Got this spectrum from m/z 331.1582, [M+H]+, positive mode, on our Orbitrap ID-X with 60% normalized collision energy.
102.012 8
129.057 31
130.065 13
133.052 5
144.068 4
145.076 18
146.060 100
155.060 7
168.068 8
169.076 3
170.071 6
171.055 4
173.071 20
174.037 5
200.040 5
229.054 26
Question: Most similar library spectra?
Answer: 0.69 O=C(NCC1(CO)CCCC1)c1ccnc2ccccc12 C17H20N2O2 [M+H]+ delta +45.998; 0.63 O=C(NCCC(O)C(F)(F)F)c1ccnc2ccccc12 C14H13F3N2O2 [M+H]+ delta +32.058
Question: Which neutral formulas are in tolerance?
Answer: C13H27FO6S (-1.0 ppm), C17H22N4OS (-1.5 ppm), C17H28ClO2P (-1.9 ppm), C16H26O5S (+2.5 ppm), C14H28F2O2S2 (+3.2 ppm); 21 CHNOPSFCl formulas within 5 ppm
Question: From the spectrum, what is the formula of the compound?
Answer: C17H22N4OS
Question: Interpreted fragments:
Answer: 229.054 C11H9N4S+; 200.040 C11H8N2S+; 170.071 C10H8N3+
Question: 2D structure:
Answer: CCCCCCSc1nnc2c(n1)OC(C)Nc1ccccc1-2
